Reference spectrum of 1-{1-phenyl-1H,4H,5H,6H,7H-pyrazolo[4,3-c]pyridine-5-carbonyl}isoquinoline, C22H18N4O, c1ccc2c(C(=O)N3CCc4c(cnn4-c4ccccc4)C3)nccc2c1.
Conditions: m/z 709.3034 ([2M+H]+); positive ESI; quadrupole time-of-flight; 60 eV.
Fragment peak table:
strong (>30%): 355.155 185.070 183.092
medium (5-30%): 325.143 171.120 171.091 128.050 77.038
weak (<5%): 184.099
CCS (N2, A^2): 260.4
